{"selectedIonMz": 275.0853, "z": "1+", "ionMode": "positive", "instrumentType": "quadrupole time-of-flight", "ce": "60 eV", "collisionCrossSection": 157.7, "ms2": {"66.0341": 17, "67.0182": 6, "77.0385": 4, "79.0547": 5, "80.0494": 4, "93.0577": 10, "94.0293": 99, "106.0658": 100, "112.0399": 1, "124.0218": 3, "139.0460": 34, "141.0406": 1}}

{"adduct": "[M+H]+", "candidate_formulas": "C14H14N2O2S (+1.6 ppm), C11H13ClF2N4 (-6.0 ppm), C7H17ClFN4O2P (+6.8 ppm), C10H20ClFO3S (-9.3 ppm), C7H14F3N4O2P (-9.6 ppm); 40 CHNOPSFCl formulas within 10 ppm", "formula": "C14H14N2O2S", "precursor_ion": "C14H15N2O2S+", "smiles": "CSc1cccc(N(C)C(=O)c2ncccc2O)c1"}
